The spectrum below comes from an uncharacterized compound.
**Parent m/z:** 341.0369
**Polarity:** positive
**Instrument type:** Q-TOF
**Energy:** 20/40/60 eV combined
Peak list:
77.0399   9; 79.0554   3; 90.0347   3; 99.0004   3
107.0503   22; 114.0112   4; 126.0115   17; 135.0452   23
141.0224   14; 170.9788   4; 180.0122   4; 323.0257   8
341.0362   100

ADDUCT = [M+H]+
FORMULA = C14H13ClN2O4S
GROUPS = carboxylic acid, sulfonamide, benzene ring, pyridine, aryl chloride
SMILES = Cc1cc(C(=O)O)ccc1S(=O)(=O)NCc1cc(Cl)ccn1
